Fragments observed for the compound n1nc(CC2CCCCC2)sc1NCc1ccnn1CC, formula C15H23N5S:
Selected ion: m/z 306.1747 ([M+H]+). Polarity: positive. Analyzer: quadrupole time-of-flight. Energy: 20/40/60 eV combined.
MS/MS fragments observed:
strong (>30%): 306.175 109.076 81.045
medium (5-30%): 210.106
weak (<5%): 97.076
